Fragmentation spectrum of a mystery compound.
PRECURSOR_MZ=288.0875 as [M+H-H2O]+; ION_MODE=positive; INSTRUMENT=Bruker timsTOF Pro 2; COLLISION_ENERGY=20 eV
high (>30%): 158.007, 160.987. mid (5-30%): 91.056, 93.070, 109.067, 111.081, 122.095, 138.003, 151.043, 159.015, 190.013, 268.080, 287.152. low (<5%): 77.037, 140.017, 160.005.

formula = C13H17F2NO3S
smiles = O=C(NCCC1(O)CCOCC1)c1ccsc1C(F)F
